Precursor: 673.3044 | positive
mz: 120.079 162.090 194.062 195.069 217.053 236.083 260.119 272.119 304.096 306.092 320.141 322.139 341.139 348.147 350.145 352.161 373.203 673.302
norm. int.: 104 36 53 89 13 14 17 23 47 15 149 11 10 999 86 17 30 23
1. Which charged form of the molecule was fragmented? [2M+Na]+
2. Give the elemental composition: C14H23N5O2S
3. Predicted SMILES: CC1CCCN(C(=O)CSc2nnnn2C2CCOCC2)C1
4. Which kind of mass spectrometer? Bruker timsTOF Pro 2
5. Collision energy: 20/40/60 eV combined
6. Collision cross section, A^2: 262.0
